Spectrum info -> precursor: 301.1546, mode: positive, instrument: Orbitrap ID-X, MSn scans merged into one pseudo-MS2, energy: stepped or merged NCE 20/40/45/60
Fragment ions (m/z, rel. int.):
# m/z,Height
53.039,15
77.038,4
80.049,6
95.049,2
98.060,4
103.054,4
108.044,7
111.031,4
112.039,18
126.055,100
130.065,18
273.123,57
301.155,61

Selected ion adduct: [M+H]+
Mass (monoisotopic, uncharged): 300.1474
What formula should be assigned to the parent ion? C17H21N2O3+
What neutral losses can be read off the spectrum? C2H4 (ethylene) to 273.123
Substructure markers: 77.038 = phenyl
Based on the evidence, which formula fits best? C17H20N2O3
Assigned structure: CCOc1cn(C)c(C(=O)Nc2ccccc2CC)cc1=O
